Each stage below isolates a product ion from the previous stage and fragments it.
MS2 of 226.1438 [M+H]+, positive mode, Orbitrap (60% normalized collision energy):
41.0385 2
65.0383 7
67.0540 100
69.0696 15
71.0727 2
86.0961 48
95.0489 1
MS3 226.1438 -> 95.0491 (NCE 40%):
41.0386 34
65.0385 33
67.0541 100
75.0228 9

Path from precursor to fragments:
C12H20NO3+ -(C6H13NO2)-> C6H7O+
{"formula": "C12H19NO3", "smiles": "CC(C)(C)C(NC(=O)C1CC=CC1)C(=O)O"}
